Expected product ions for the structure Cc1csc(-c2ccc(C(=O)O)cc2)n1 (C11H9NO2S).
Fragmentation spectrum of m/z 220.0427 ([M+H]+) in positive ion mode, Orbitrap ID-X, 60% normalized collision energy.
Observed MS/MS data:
{"m_z": [44.9791,104.0492,73.0103,148.0392,174.0372,176.0529,72.0025,147.0261,95.0488,70.9947,220.0429,77.0382],
 "y": [100,42,38,12,9,5,4,4,3,3,2,2],
 "label": ["","","","","C10H8NS+","C10H10NS+","","","C6H7O+","","C11H10NO2S+","C6H5+"]}
